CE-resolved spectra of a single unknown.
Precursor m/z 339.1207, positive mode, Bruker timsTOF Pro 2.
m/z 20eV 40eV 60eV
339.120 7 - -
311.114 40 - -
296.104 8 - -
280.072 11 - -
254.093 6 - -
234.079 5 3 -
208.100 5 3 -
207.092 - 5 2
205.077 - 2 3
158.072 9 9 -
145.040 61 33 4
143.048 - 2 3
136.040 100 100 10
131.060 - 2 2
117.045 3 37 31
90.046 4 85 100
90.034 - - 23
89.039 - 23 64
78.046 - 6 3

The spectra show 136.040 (C7H6NO2+) as the strongest signal at low energy, with 90.046 (C7H6+) taking its place at high energy.
Adduct: [M+H]+
Formula: C16H14N6O3
Smiles: CN(Cc1cccc([N+](=O)[O-])c1)C(=O)c1cccc(-n2cnnn2)c1
Name: N-methyl-N-[(3-nitrophenyl)methyl]-3-(1H-1,2,3,4-tetrazol-1-yl)benzamide
